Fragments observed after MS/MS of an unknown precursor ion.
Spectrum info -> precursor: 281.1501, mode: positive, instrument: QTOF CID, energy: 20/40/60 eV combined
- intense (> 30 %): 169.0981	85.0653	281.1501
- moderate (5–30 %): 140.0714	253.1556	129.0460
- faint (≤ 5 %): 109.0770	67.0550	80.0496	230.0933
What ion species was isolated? [M+H]+
What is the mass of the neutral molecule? 280.1423
What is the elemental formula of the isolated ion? C14H21N2O4+
Q: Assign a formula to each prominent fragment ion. 253.1556 C13H21N2O3+, 169.0981 C8H13N2O2+, 140.0714 C7H10NO2+, 129.0460 C8H5N2+, 85.0653 C5H9O+
m/z 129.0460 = C8H5N2+
Which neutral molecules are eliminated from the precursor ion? CO (carbon monoxide) to 253.1556
Predicted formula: C14H20N2O4
Ring/double-bond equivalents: 6
Substructure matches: amide; methoxy
Q: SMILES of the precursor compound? N1(C(=O)C2OCCC2C)CC(c2cc(COC)on2)C1
Compound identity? rac-5-(methoxymethyl)-3-{1-[(2R,3S)-3-methyloxolane-2-carbonyl]azetidin-3-yl}-1,2-oxazole
